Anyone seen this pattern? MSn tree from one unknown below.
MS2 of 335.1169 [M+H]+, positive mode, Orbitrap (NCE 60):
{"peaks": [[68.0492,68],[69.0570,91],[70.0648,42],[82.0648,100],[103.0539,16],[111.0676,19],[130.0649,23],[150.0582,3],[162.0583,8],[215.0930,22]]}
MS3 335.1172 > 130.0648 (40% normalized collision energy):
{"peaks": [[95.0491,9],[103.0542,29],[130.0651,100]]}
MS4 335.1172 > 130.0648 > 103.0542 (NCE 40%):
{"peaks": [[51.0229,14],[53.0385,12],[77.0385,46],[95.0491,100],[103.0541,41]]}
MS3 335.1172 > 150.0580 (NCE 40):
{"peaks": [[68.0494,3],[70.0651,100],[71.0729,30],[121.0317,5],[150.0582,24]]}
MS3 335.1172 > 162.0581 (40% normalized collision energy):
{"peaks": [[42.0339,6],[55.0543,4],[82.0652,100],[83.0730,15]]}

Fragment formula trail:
C15H19N4O3S+ -(C10H7N3O)-> C5H12NO2S+
C15H19N4O3S+ -(C9H7N3O)-> C6H12NO2S+
Formula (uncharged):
C15H18N4O3S
2D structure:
CS(=O)(=O)C1CCN(C(=O)Cn2cc(-c3ccccc3)nn2)C1
Compound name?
1-(3-methanesulfonylpyrrolidin-1-yl)-2-(4-phenyl-1H-1,2,3-triazol-1-yl)ethan-1-one
